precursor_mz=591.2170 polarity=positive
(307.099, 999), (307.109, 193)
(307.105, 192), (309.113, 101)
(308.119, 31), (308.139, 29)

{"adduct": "[2M+Na]+", "neutral_mass": "284.1136", "formula": "C14H15F3N2O", "rdbe": "7", "instrument": "Bruker timsTOF Pro 2", "collision_energy": "40 eV", "ccs": "267.3"}
